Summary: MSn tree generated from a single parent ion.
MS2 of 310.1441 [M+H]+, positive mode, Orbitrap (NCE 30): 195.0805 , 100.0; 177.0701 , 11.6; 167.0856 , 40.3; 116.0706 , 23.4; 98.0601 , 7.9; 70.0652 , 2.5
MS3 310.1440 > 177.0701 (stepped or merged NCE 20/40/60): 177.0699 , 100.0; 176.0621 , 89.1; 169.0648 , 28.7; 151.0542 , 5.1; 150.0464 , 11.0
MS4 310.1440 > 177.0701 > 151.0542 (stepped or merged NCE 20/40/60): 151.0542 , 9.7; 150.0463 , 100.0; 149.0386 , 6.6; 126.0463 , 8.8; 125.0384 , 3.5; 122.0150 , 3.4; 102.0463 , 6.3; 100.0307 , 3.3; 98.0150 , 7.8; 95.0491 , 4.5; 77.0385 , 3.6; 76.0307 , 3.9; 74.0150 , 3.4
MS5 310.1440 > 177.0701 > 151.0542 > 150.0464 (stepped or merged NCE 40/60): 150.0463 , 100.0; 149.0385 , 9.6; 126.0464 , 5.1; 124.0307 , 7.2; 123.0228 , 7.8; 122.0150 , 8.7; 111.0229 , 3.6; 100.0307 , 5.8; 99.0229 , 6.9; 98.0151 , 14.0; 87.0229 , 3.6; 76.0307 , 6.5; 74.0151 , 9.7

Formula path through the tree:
C19H20NO3+ -(C5H11NO3)-> C14H9+ -(C2H2)-> C12H7+ -(H)-> C12H6+
Elemental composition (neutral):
C19H19NO3
Propose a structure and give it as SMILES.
O=C(O)C1CCN(C(=O)C2CC2c2ccc3ccccc3c2)C1
